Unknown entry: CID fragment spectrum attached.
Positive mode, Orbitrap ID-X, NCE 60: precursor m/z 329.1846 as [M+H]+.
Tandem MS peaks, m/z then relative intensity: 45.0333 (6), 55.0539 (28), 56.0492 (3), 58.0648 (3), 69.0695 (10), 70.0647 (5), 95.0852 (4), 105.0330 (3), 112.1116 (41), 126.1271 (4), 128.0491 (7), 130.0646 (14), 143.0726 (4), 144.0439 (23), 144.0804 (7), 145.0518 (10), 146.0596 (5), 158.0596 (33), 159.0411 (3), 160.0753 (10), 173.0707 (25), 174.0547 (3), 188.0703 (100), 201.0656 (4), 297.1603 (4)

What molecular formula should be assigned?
C19H24N2O3
Output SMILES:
COC(=O)c1cn(CC(=O)N2C(C)CCCC2C)c2ccccc12
